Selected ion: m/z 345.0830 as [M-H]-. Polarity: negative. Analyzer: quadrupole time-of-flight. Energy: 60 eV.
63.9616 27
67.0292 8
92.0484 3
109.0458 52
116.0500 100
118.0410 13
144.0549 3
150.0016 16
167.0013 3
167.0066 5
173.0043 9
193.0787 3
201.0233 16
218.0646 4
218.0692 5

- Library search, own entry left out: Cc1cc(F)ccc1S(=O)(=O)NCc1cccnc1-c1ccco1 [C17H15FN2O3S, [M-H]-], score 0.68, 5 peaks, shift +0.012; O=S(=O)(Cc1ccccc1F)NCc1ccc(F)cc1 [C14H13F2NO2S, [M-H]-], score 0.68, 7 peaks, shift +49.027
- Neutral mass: 346.0900
- Possible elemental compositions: C16H15FN4O2S (+0.9 ppm), C12H24Cl2N2O3S (+5.2 ppm), C13H19FN4O2S2 (-8.9 ppm); 101 CHNOPSFCl formulas within 10 ppm
- State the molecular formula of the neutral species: C16H15FN4O2S
- Ion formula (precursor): C16H14FN4O2S-
- Structure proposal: O=S(=O)(Cc1ccccc1F)NCc1ccc(-n2cccn2)nc1
